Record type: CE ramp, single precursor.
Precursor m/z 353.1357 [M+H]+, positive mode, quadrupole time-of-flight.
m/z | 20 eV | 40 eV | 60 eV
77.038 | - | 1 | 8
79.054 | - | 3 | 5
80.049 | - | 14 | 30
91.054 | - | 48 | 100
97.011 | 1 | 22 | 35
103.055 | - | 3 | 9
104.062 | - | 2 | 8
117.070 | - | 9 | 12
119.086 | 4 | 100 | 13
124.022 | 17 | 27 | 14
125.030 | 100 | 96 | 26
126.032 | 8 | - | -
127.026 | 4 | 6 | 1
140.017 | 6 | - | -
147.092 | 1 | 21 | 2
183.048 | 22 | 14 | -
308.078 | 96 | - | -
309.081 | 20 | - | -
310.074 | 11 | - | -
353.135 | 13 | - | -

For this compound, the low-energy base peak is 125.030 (C6H7NS+) and the high-energy base peak is 91.054 (C7H7+).
Annotate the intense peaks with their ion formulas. 308.078 C15H18NO2S2+, 183.048 C9H11O2S+, 125.030 C6H7NS+, 124.022 C6H6NS+, 119.086 C9H11+, 117.070 C9H9+, 97.011 C5H5S+, 91.054 C7H7+. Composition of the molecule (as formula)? C17H24N2O2S2. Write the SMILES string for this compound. CC(C)c1ccc(S(=O)(=O)NCC(c2cccs2)N(C)C)cc1.
